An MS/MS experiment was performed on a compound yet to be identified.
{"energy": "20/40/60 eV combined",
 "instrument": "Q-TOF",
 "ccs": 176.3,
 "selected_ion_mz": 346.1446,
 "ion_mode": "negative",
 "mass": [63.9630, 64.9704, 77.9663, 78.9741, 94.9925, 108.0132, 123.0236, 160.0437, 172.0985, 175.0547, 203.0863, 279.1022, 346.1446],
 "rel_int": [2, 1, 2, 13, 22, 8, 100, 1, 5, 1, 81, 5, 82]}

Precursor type [M-H]-; M(neutral) = 346.1446 + 1.0073 = 347.1519 Da.
Candidate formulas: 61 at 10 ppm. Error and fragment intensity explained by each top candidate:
C14H25N3O5S +1.1 ppm, 100%
C12H27F2N3O2S2 +1.7 ppm, 100%
C11H26FN3O6S -2.2 ppm, 100%
C9H26ClN7O3S +3.6 ppm, 100%
Candidate C14H25N3O5S preferred (+1.1 ppm, RDBE 4); candidates such as C12H27F2N3O2S2 achieve the same coverage only with more heteroatom kinds.
Consistent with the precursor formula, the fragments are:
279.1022 C10H19N2O5S-, loss of C4H5N
203.0863 C8H15N2O2S-, loss of C6H9NO3
172.0985 C8H14NO3-, loss of C6H10N2O2S
123.0236 C2H7N2O2S-, loss of C12H17NO3
108.0132 C2H6NO2S-, loss of C12H18N2O3
78.9741 HNO2S-, loss of C14H23N2O3
Fragment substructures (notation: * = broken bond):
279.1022 *N(CC)S(=O)(=O)N1CCC(COC)(C(=O)O)CC1
172.0985 *N1CCC(COC)(C(=O)O)CC1
108.0132 *N(CC)S(*)(=O)=O
In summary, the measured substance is C(C)N(CC(C)C#N)S(=O)(=O)N1CCC(COC)(C(=O)O)CC1, of composition C14H25N3O5S.
